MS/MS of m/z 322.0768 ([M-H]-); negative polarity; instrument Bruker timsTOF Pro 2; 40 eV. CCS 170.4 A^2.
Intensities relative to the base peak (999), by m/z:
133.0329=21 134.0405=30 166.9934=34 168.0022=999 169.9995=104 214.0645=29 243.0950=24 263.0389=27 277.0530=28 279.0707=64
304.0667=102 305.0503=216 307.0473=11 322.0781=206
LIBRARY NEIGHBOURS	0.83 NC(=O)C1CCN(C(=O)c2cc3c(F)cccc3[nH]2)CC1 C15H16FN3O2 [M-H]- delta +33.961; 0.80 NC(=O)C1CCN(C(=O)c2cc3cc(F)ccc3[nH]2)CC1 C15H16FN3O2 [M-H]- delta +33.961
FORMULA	C15H15ClFN3O2
PRECURSOR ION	C15H14ClFN3O2-
NEUTRAL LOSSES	H3N (ammonia) to 305.0503; H2O (water) to 304.0667; CHNO (isocyanic acid) to 279.0707
NAME	1-(3-chloro-5-fluoro-1H-indole-2-carbonyl)piperidine-4-carboxamide
SMILES	NC(=O)C1CCN(C(=O)c2[nH]c3ccc(F)cc3c2Cl)CC1
